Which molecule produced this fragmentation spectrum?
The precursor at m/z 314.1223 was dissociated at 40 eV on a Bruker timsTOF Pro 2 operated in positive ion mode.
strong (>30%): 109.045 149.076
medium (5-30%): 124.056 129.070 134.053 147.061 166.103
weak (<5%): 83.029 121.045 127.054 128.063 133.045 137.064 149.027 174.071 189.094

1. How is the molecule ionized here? [M+H]+
2. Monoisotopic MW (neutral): 313.1148
3. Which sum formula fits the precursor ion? C15H21FNO3S+
4. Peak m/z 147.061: C10H8F+
5. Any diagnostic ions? 109.045 = fluorobenzyl
6. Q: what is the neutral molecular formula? C15H20FNO3S
7. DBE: 6
8. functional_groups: amide; sulfone; benzene ring; aryl fluoride
9. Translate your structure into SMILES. c1ccc(C2(CNC(=O)CS(=O)(=O)CCC)CC2)cc1F
